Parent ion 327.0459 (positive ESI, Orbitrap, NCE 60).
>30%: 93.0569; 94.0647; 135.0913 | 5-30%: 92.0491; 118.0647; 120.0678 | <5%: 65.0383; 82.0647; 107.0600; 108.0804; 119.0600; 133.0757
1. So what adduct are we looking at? [M+H]+
2. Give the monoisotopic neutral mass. 326.0395
3. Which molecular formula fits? C13H14N2O4S2
4. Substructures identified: carboxylic acid; sulfonamide; pyridine; thiophene
5. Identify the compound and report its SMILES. OC(=O)C(C)N(Cc1cccnc1)S(=O)(=O)c1ccsc1
6. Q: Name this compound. 2-{N-[(pyridin-3-yl)methyl]thiophene-3-sulfonamido}propanoic acid
